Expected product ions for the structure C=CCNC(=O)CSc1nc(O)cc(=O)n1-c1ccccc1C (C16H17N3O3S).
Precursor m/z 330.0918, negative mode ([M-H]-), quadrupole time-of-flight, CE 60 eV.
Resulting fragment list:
m/z 72.976:6 C2HOS-|130.033:12 C5H8NOS-|130.066:4|131.062:100|157.077:2 C10H9N2-
